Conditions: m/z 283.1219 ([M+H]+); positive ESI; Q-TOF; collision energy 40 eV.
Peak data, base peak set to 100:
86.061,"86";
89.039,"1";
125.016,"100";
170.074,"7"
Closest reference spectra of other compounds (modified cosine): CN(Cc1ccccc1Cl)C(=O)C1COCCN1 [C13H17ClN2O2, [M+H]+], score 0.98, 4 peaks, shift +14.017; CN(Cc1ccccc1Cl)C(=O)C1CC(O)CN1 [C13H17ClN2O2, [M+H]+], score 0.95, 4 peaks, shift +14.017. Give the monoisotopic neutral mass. 282.1135. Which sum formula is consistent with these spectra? C14H19ClN2O2. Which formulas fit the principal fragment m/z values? 170.074 C9H13ClN+; 125.016 C7H6Cl+; 86.061 C4H8NO+. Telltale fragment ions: 125.016 = chlorobenzyl. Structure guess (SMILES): CCN(Cc1ccccc1Cl)C(=O)C1COCCN1.
